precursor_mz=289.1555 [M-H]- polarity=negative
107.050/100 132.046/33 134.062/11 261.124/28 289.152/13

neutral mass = 290.1630
candidate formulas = C16H22N2O3 (-0.9 ppm), C11H23ClN6O (+2.0 ppm), C12H18N8O (+8.3 ppm); 15 CHNOPSFCl formulas within 10 ppm
formula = C16H22N2O3
smiles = Cc1cccc2c1OCCC2NC(=O)N1CCCC1CO
instrument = Bruker timsTOF Pro 2
collision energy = stepped 20/40/60 eV
ccs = 173.7
